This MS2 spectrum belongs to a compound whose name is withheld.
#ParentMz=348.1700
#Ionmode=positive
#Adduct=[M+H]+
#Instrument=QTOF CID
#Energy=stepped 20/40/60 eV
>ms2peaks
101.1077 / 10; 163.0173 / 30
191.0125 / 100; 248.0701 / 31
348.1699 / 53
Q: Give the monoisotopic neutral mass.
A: 347.1621
Q: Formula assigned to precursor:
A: C16H22F4N3O+
Q: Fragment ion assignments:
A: 248.0701 C11H10F4NO+, 191.0125 C8H3F4O+, 101.1077 C5H13N2+
Q: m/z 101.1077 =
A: C5H13N2+
Q: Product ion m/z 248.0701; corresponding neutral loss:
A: C5H12N2
Q: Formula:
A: C16H21F4N3O
Q: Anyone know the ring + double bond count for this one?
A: 6
Q: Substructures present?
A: amide, tertiary amine, benzene ring, piperazine, trifluoromethyl, aryl fluoride
Q: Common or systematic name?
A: 4-fluoro-N-[2-(4-methylpiperazin-1-yl)propyl]-3-(trifluoromethyl)benzamide
Q: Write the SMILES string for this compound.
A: CC(CNC(=O)c1ccc(F)c(C(F)(F)F)c1)N1CCN(C)CC1
